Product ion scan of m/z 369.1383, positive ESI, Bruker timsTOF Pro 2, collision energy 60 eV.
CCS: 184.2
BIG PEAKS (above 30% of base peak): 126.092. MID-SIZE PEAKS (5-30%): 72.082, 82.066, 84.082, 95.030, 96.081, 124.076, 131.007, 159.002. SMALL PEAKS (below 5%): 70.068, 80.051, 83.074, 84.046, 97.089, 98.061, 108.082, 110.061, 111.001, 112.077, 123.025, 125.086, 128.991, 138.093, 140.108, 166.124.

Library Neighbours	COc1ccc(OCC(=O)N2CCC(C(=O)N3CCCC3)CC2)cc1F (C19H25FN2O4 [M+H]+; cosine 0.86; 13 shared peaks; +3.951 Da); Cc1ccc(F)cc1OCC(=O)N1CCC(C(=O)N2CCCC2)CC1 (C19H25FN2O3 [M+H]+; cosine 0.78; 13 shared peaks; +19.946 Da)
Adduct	[M+H]+
Formula	C18H22ClFN2O3
Fragments	126.092 C7H12NO+, 84.082 C5H10N+, 82.066 C5H8N+
Diagnostic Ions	84.082 = tetrahydropyridinium (piperidine type)
Smiles	O=C(COc1c(F)cccc1Cl)N1CCC(C(=O)N2CCCC2)CC1
